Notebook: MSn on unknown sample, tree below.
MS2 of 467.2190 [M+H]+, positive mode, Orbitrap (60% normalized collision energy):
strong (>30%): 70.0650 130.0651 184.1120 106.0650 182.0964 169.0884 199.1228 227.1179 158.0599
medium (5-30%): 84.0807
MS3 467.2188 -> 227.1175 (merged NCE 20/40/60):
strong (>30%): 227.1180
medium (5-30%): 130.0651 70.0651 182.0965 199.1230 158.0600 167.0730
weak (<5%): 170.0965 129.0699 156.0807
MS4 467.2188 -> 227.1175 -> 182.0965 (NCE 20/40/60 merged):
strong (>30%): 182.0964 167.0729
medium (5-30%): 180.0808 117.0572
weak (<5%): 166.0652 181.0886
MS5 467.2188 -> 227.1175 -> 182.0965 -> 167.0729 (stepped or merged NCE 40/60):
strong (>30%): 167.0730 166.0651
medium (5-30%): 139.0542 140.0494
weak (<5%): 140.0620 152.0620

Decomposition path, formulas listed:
C27H27N6O2+ -(C13H12N4O)-> C14H15N2O+ -(CH3NO)-> C13H12N+ -(CH3)-> C12H9N+
State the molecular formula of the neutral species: C27H26N6O2. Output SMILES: O=C(Nc1cccc(Cn2nc3ccccn3c2=O)c1)N1CCCC(c2cc3ccccc3[nH]2)C1.
